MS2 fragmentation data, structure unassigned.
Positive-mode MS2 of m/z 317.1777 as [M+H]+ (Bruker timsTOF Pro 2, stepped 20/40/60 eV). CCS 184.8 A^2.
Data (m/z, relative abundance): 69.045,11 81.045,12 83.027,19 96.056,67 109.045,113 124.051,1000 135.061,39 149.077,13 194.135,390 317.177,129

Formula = C17H21FN4O
Smiles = Cn1nccc1NC(=O)N1CCC(Cc2cccc(F)c2)CC1
